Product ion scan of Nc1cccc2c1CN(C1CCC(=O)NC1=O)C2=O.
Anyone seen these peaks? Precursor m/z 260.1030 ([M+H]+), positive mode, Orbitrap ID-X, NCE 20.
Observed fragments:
149.0706, 999
187.0862, 89
215.0811, 49
260.1022, 49
